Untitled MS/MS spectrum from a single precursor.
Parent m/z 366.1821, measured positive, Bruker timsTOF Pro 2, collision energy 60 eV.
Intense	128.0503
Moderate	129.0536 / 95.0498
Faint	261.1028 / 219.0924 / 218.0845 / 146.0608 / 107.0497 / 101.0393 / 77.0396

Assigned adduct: [M+H]+. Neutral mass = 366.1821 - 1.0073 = 365.1748 Da.
Within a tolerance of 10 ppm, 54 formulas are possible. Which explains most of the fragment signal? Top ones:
C19H28NO4P -2.1 ppm, 100%
C21H23N3O3 +2.4 ppm, 100%
C20H28ClNO3 -2.6 ppm, 100%
Coverage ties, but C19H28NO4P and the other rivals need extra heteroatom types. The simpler C21H23N3O3 is right (+2.4 ppm; RDBE 12).
Subformula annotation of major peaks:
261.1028 C17H13N2O+, loss of C4H11NO2
128.0503 C9H6N+, loss of C12H18N2O3
95.0498 C6H7O+, loss of C15H17N3O2
77.0396 C6H5+, loss of C15H19N3O3; phenyl
Matched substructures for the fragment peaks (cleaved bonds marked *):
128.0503 *c1ccc2ccccc2n1
95.0498 *C(*)c1ccc(C)o1
In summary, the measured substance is Cc1ccc(C(CNC(=O)c2ccc3ccccc3n2)N2CCOCC2)o1, of composition C21H23N3O3.
